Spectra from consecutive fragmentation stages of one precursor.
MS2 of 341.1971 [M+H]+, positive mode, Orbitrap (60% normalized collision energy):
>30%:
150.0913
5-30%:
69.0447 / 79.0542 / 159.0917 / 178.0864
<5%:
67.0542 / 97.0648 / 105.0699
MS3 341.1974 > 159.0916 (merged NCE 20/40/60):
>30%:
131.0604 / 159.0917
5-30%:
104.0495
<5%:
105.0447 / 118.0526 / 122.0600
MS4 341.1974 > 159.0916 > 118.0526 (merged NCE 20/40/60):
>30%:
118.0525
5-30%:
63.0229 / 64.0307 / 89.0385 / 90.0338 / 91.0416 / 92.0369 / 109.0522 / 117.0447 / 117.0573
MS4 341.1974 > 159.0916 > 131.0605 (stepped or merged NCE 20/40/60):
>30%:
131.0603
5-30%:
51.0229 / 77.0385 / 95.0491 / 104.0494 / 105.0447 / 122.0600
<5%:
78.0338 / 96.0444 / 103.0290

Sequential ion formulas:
C19H25N4O2+ -(C9H14N2O2)-> C10H11N2+ -(C3H5)-> C7H6N2+
C19H25N4O2+ -(C9H14N2O2)-> C10H11N2+ -(C2H4)-> C8H7N2+
Q: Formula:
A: C19H24N4O2
Q: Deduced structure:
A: O=C(NC1CC(Cn2ccnc2)CC1O)c1cc2c(cn1)CCCC2
